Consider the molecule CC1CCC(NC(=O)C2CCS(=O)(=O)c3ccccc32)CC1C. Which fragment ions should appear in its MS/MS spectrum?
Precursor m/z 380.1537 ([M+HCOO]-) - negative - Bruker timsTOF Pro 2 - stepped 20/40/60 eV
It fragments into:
117.0704 114 C9H9-
181.0331 999 C9H9O2S-
334.1481 546 C18H24NO3S-
